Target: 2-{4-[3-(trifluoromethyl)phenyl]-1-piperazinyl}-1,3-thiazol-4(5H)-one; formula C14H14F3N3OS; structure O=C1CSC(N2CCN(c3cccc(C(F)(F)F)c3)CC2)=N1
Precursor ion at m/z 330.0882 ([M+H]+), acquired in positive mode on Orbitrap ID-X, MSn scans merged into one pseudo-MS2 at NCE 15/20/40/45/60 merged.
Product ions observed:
Product m/z	I	ion
73.011	0.05
88.021	0.06
115.032	0.11	C4H7N2S+
143.027	0.12	C5H7N2OS+
172.037	0.05	C8H5F3N+
188.068	0.18	C9H9F3N+
290.076	0.07	C14H13FN3OS+
330.088	1.00	C14H15F3N3OS+
